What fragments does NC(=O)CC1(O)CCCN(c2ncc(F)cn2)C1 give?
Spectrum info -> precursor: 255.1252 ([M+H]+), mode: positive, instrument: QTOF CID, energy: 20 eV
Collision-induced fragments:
big peaks, over 30% | 192.094 [C10H11FN3+]	237.115 [C11H14FN4O+]
mid-size peaks, 5 to 30% | 126.047 [C5H5FN3+]	220.089 [C11H11FN3O+]	255.126 [C11H16FN4O2+]
Ion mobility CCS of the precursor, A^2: 148.5
